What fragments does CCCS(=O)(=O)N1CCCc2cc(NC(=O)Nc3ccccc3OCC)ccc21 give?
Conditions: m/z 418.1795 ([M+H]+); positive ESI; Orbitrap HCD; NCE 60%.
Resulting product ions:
- [65.038, 4] (C5H5+)
- [92.049, 13] (C6H6N+)
- [93.033, 4] (C6H5O+)
- [93.070, 4] (C7H9+)
- [109.052, 69] (C6H7NO+)
- [110.060, 100] (C6H8NO+)
- [111.044, 4]
- [121.064, 6] (C8H9O+)
- [130.065, 3] (C9H8N+)
- [132.068, 2] (C8H8N2+)
- [138.091, 40] (C8H12NO+)
- [147.091, 15] (C9H11N2+)
